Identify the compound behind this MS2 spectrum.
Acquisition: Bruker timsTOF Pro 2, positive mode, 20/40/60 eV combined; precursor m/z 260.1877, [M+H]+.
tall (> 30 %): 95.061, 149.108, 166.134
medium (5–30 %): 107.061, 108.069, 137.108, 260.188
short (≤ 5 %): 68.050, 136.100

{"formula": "C14H21N5", "smiles": "C(CNCc1c[nH]nc1C)c1cn2c(n1)CCCC2"}
